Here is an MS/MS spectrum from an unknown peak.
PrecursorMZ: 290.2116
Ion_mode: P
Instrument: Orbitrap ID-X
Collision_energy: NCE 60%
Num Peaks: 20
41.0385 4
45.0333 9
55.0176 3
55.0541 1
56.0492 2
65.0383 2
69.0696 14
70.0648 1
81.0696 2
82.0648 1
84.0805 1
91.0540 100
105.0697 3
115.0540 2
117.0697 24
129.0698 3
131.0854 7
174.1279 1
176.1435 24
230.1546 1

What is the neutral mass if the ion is [M+H]+? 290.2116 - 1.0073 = 289.2043 Da.
With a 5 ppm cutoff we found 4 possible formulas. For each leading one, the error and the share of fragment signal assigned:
C18H27NO2 +0.5 ppm, 100%
C11H27N7S -1.9 ppm, 14%
C15H28FNO3 -3.5 ppm, 19%
Chosen: C18H27NO2. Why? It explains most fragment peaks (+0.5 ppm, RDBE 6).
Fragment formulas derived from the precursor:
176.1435 C12H18N+, loss of C6H10O2
131.0854 C10H11+, loss of C8H17NO2
117.0697 C9H9+, loss of C9H19NO2
91.0540 C7H7+, loss of C11H21NO2; benzyl/tropylium
69.0696 C5H9+, loss of C13H19NO2
45.0333 C2H5O+, loss of C16H23NO
41.0385 C3H5+, loss of C15H23NO2
These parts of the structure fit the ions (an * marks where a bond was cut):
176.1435 *N1CCC(Cc2ccccc2)CC1
91.0540 *Cc1ccccc1
69.0696 *CC(*)C(C)C
Answer: C18H27NO2, CC(C)C(O)CC(=O)N1CCC(Cc2ccccc2)CC1
